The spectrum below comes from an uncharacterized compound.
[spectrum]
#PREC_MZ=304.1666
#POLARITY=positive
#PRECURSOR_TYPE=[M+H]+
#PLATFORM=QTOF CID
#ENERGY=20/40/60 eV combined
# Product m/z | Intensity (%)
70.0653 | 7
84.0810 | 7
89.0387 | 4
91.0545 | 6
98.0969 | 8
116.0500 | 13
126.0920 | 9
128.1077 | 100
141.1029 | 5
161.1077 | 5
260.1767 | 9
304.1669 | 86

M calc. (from [M+H]+): 304.1666 - 1.0073 = 303.1593 Da
How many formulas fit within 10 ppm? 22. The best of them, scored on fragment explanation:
C16H21N3O3 +3.4 ppm, 100%
C10H22N7O2P +6.8 ppm, 87%
C9H18FN9O2 +8.5 ppm, 87%
C21H21NO -9.9 ppm, 89%
Anyone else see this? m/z 260.1767 fits C15H22N3O+ from C16H21N3O3 but nothing from C21H21NO.
Chosen: C16H21N3O3. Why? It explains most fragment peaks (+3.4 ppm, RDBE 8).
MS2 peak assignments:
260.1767 C15H22N3O+, loss of CO2
128.1077 C7H14NO+, loss of C9H8N2O2
126.0920 C7H12NO+, loss of C9H10N2O2
98.0969 C6H12N+, loss of C10H10N2O3
91.0545 C7H7+, loss of C9H15N3O3
84.0810 C5H10N+, loss of C11H12N2O3
70.0653 C4H8N+, loss of C12H14N2O3
Fragmentation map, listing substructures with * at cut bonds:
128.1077 *CCN1CCOC(C)C1
126.0920 *CCN1CCOC(C)C1
91.0545 *c1ccccc1C
What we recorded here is 4-[2-(2-methylmorpholin-4-yl)ethyl]-3-(2-methylphenyl)-4,5-dihydro-1,2,4-oxadiazol-5-one, with formula C16H21N3O3 and SMILES Cc1ccccc1-c1noc(=O)n1CCN1CCOC(C)C1.
